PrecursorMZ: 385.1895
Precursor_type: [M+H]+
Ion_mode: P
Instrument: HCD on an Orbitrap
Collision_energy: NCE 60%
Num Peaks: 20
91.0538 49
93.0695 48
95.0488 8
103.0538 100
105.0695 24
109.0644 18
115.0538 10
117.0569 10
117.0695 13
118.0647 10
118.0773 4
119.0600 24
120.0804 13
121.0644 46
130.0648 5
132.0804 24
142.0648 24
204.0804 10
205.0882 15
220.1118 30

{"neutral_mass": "384.1838", "precursor_ion": "C25H25N2O2+", "fragments": "103.0538 C8H7+, 93.0695 C7H9+, 91.0538 C7H7+", "diagnostic_ions": "91.0538 = benzyl/tropylium", "formula": "C25H24N2O2", "rdbe": "15", "groups": "amide; benzene ring; indole", "smiles": "Cc1ccc(OCC(=O)NCC(c2ccccc2)c2c[nH]c3ccccc23)cc1"}
